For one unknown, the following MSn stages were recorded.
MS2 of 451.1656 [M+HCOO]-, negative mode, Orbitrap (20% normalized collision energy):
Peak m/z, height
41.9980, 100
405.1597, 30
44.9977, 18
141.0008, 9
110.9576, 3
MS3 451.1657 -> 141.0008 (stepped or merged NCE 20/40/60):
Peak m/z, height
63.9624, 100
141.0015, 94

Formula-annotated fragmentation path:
C20H27N4O6S- -(C14H22N4O4)-> C6H5O2S-
{"formula": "C19H26N4O4S", "name": "3-[2-(BENZENESULFONYL)ETHYL]-N-[2-(4-METHYLPIPERIDIN-1-YL)ETHYL]-1,2,4-OXADIAZOLE-5-CARBOXAMIDE", "smiles": "CC1CCN(CCNC(=O)c2nc(CCS(=O)(=O)c3ccccc3)no2)CC1"}
